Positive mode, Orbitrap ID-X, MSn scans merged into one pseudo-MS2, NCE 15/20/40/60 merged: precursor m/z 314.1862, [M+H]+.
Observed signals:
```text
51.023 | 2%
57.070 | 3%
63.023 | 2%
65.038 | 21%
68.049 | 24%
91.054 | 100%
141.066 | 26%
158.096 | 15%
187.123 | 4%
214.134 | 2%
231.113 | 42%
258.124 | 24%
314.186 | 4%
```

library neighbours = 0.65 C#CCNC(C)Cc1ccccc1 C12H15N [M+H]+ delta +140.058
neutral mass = 313.1790
formula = C18H23N3O2
fragments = 258.124 C14H16N3O2+; 231.113 C13H15N2O2+; 91.054 C7H7+; 68.049 C4H6N+; 65.038 C5H5+
neutral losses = C4H8 (butene) to 258.124
diagnostic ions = 91.054 = benzyl/tropylium; 57.070 = butyl cation
smiles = CC(C)(C)OC(=O)N1CC2CC1C(C#N)N2Cc1ccccc1
